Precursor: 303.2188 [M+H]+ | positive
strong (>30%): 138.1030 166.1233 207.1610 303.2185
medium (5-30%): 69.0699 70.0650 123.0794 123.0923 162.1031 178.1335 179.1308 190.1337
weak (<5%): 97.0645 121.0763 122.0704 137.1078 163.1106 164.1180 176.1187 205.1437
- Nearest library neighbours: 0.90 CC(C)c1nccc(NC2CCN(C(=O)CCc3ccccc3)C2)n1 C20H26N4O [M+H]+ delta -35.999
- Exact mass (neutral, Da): 302.2107
- Candidate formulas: C15H31N2O2P (-2.6 ppm), C17H26N4O (+2.9 ppm), C10H23FN10 (+8.0 ppm), C14H30N4OS (-8.3 ppm); 9 CHNOPSFCl formulas within 10 ppm
- Predicted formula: C17H26N4O
- Write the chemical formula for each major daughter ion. 207.1610 C11H19N4+; 166.1233 C10H16NO+; 138.1030 C7H12N3+; 70.0650 C4H8N+; 69.0699 C5H9+
- Precursor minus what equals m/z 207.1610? C6H8O
- Proposed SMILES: CC(C)c1nccc(NC2CCN(C(=O)C3CCCC3)C2)n1
- Instrument: Bruker timsTOF Pro 2
- Energy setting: 40 eV
- Collision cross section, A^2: 181.3
